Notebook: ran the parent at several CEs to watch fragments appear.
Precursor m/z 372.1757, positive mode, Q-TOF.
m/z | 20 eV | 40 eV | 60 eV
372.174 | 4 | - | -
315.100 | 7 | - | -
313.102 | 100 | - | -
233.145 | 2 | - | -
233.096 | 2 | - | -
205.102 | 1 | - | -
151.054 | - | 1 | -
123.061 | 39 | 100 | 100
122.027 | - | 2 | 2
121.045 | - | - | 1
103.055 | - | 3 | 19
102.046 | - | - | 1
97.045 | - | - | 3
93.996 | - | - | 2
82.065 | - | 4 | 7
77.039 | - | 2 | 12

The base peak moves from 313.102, C14H18FN2O3S+, at the lowest energy to 123.061, C8H8F+, at the highest.
Adduct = [M+H]+
Fragments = 313.102 C14H18FN2O3S+; 123.061 C8H8F+; 103.055 C8H7+; 77.039 C6H5+
Formula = C17H26FN3O3S
Smiles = CCN(C)S(=O)(=O)N1CCC(C(=O)NCc2ccc(C)c(F)c2)CC1
